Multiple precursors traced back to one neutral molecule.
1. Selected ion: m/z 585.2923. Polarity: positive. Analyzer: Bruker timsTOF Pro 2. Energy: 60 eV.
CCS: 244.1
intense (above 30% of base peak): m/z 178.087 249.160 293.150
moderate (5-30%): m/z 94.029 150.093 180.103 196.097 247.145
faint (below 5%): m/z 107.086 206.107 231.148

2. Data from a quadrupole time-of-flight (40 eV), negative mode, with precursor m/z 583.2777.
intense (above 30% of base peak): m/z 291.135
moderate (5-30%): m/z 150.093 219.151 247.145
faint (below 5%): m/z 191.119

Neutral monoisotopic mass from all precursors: 292.1425 from 585.2923 as [2M+H]+, 292.1425 from 583.2777 as [2M-H]-.
Q: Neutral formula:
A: C15H20N2O4
Q: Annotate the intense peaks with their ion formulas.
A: from the [2M+H]+ precursor, 293.150 C15H21N2O4+, 249.160 C14H21N2O2+, 247.145 C14H19N2O2+, 178.087 C10H12NO2+, 94.029 C5H4NO+
Q: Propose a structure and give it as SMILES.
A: CC(C)Cc1cc(C(=O)N2CCCC2C(=O)O)cc(O)n1
